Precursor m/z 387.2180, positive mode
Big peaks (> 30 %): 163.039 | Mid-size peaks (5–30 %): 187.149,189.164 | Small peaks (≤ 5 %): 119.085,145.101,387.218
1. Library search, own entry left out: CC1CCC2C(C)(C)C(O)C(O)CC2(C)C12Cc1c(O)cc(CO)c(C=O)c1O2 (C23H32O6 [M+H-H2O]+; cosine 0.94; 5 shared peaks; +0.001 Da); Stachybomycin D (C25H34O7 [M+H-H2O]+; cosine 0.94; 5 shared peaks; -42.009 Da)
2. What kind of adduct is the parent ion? [M+H-H2O]+
3. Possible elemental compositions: C17H34F2O8 (-2.2 ppm), C14H34F2N6OS2 (+2.3 ppm), C23H32O6 (+3.5 ppm); 41 CHNOPSFCl formulas within 5 ppm
4. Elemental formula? C23H32O6
5. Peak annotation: 189.164 C14H21+, 187.149 C14H19+, 163.039 C9H7O3+, 145.101 C11H13+
6. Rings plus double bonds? 8
7. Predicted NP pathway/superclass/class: Terpenoids > Sesquiterpenoids > Drimane sesquiterpenoids
8. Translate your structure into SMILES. CC=CC=CC=CC(=O)OC1C=C(CO)C(O)(C(=O)O)C2(C)CCCC(C)(C)C12
9. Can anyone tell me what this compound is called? Ustusoic acid A
10. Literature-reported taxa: Aspergillus ustus
11. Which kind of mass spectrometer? Orbitrap ID-X
12. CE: 45% (normalized)
